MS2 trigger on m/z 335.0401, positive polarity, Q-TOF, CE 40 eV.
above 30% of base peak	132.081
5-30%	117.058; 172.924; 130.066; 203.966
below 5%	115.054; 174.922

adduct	[M+H]+
formula	C15H15BrN2O2
smiles	CN(C(=O)c1ccoc1Br)C1CCCc2cccnc21
